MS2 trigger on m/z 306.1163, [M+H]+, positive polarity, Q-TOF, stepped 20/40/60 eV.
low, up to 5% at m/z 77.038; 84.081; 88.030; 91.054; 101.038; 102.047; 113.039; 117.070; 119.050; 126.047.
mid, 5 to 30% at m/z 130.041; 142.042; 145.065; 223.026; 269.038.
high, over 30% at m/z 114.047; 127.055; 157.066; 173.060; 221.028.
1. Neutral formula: C16H19NO3S
2. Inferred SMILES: COc1ccc(S(=O)(=O)NC2CCCC2)c2ccccc12
